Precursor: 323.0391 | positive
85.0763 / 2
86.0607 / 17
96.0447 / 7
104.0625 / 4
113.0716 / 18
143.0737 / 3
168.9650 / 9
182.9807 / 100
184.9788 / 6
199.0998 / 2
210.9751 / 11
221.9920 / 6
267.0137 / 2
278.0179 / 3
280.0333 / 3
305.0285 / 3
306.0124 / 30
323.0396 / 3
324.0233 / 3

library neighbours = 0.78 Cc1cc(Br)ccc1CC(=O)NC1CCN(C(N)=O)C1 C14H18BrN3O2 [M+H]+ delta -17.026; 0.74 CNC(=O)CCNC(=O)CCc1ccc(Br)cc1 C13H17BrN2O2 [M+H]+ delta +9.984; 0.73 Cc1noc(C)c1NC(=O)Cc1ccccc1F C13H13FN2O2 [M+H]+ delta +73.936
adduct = [M+H]+
neutral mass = 322.0317
formula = C14H15BrN2O2
rdbe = 8
smiles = n1cc(NC(=O)CCc2ccccc2Br)c(CC)o1
name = 3-(2-bromophenyl)-N-(5-ethyl-1,2-oxazol-4-yl)propanamide
instrument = Bruker timsTOF Pro 2
collision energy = 20 eV
ccs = 236.8
